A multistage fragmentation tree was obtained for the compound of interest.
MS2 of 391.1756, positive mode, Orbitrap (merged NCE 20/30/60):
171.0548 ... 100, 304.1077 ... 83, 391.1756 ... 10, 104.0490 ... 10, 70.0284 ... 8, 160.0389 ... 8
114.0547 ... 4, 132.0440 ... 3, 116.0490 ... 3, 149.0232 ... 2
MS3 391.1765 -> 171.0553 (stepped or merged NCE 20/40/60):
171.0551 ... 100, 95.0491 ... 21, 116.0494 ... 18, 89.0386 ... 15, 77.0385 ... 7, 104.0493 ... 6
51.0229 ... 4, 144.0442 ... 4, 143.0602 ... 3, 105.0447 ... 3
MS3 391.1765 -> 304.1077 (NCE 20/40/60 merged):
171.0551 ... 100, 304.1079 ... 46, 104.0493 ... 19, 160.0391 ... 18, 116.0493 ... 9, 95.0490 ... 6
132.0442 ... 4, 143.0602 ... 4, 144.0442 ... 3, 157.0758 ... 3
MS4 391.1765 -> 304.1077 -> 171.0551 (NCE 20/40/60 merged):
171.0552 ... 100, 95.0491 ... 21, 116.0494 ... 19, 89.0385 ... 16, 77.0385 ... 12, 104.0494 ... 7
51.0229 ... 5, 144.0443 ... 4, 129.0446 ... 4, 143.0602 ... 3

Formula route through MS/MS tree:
C22H23N4O3+ -(C12H16N2O2)-> C10H7N2O+
C22H23N4O3+ -(C4H9NO)-> C18H14N3O2+ -(C8H7NO)-> C10H7N2O+
{"adduct": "[M+H]+", "formula": "C22H22N4O3", "smiles": "Cc1c(NC(=O)c2cnn(-c3ccccc3)c2)cccc1C(=O)N1CCOCC1"}
